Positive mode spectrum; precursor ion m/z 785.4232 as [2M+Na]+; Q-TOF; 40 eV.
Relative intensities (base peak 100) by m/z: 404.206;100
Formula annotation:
C21H27N5O2
State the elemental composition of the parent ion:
C42H54N10NaO4+
Product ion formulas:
404.206 C21H27N5NaO2+
